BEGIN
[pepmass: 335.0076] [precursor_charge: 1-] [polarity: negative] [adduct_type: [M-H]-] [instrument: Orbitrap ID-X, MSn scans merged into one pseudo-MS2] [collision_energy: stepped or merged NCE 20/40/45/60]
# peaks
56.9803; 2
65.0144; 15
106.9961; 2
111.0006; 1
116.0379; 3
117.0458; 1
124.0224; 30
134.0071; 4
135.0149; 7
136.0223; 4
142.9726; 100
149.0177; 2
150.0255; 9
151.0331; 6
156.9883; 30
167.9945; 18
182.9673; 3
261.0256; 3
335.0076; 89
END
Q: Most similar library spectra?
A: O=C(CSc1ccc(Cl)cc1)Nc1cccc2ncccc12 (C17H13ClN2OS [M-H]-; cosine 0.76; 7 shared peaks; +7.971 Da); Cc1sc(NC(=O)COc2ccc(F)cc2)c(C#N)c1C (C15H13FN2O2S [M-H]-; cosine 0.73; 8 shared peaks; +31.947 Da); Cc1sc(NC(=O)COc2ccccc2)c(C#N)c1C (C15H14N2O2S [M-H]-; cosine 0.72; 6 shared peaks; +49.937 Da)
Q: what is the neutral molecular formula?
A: C15H13ClN2OS2
Q: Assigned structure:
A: Cc1sc(NC(=O)CSc2ccc(Cl)cc2)c(C#N)c1C
